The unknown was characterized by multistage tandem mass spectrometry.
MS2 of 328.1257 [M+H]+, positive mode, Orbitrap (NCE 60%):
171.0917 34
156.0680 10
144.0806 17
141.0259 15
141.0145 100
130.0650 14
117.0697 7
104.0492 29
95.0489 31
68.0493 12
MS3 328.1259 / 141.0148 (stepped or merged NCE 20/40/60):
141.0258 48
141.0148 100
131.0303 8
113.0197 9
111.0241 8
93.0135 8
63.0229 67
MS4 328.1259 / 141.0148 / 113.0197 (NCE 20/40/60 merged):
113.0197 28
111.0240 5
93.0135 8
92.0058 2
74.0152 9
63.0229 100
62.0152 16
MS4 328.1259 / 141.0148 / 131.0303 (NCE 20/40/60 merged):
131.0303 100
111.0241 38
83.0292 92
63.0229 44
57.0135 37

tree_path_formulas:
C18H16F2N3O+, minus C11H13N3 gives C7H3F2O+, minus CO gives C6H3F2+
formula: C18H15F2N3O
smiles: O=C(NCCc1cnn(-c2ccccc2)c1)c1cccc(F)c1F
